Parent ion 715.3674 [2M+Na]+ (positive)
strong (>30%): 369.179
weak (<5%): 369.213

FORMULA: C19H26N2O4
INSTRUMENT: Bruker timsTOF Pro 2
COLLISION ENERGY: 40 eV
CCS: 257.2
